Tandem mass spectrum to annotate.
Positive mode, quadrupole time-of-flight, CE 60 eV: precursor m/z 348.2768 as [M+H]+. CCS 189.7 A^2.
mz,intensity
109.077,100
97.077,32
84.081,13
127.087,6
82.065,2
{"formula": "C19H33N5O", "smiles": "Cc1c(CNC(=O)NC2CCN(C3CCC(C)CC3)CC2)cnn1C", "name": "3-[(1,5-dimethyl-1H-pyrazol-4-yl)methyl]-1-[1-(4-methylcyclohexyl)piperidin-4-yl]urea"}
